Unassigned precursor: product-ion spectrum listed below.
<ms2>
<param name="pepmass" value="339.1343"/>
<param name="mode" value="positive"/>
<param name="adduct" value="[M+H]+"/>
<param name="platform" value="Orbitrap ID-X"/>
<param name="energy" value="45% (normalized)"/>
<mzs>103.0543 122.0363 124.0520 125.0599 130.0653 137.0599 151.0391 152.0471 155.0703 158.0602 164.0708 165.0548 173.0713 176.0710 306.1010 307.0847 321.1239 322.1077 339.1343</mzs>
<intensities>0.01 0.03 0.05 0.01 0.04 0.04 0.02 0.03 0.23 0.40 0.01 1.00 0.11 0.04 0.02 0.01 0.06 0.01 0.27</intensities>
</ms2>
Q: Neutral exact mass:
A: 338.1267
Q: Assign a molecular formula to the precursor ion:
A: C19H19N2O4+
Q: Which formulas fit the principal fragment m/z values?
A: 321.1239 C19H17N2O3+; 173.0713 C10H9N2O+; 165.0548 C9H9O3+; 158.0602 C10H8NO+; 124.0520 C7H8O2+
Q: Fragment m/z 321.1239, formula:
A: C19H17N2O3+
Q: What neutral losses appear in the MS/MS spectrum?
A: H2O (water) to 321.1239
Q: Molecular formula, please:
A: C19H18N2O4
Q: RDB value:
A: 12
Q: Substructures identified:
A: amide; methoxy; benzene ring; pyridine; furan
Q: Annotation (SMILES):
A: COc1cc(OC)cc(C(=O)NCc2cncc(-c3ccco3)c2)c1
